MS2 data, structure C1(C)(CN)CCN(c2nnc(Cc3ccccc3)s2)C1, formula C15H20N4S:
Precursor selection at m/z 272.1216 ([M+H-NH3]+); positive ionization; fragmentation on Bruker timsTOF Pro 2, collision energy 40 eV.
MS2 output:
-----
mass=91.0544, height=100
mass=204.0597, height=51
mass=175.0329, height=29
mass=244.0910, height=22
mass=81.0700, height=17
mass=79.0544, height=16
mass=272.1226, height=11
mass=117.0577, height=8
mass=140.0531, height=6
mass=112.0233, height=6
mass=128.0536, height=6
mass=192.0601, height=5
mass=80.0499, height=5
mass=96.0811, height=5
mass=77.0388, height=4
-----
CCS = 164.1
